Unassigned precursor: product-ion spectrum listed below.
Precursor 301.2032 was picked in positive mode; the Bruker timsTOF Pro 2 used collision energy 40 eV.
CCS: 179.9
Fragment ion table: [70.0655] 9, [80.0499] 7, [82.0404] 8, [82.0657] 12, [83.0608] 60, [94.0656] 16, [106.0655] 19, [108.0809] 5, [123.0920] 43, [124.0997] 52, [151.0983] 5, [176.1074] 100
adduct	[M+H]+
neutral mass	300.1950
fragments	176.1074 C11H14NO+, 123.0920 C7H11N2+, 106.0655 C7H8N+, 82.0657 C5H8N+, 70.0655 C4H8N+
diagnostic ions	70.0655 = pyrrolinium (proline/pyrrolidine immonium)
formula	C17H24N4O
rdbe	8
smiles	CC(C)(C)n1cc(CN2CCC(Oc3ccccc3)C2)nn1
